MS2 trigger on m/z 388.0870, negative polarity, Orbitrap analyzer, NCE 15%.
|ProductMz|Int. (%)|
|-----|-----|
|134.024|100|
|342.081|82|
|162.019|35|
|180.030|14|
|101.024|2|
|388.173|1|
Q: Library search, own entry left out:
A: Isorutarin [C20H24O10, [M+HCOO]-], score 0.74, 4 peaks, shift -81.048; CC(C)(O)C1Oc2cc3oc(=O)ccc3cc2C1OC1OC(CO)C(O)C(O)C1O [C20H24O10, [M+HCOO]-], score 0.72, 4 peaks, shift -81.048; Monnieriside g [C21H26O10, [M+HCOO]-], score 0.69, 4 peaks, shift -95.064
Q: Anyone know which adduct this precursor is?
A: [M+HCOO]-
Q: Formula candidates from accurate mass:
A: C8H13ClF3N9O (+1.2 ppm), C16H11F2N5O2 (+2.1 ppm), C13H15ClF5N3 (+3.9 ppm), C14H17NO9 (-4.5 ppm); 41 CHNOPSFCl formulas within 5 ppm
Q: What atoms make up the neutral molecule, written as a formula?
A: C14H17NO9
Q: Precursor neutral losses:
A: CH2O2 (formic acid from the adduct) to 342.081
Q: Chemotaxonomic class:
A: Carbohydrates and carbohydrate conjugates
Q: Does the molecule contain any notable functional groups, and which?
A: lactam; alcohol; glycoside; benzene ring
Q: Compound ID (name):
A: DIBOA beta-D-glucoside
Q: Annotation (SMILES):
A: O=C1C(OC2OC(CO)C(O)C(O)C2O)Oc2ccccc2N1O
Q: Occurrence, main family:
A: Acanthaceae
